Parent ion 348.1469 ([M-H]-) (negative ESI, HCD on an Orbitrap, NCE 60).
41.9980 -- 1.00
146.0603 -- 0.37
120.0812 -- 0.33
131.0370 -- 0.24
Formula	C19H19N5O2
Fragments	120.0812 C8H10N-; 41.9980 CNO-
Smiles	Cc1ccc(NC(=O)N2CC(c3nc(-c4cccnc4)no3)C2)cc1C
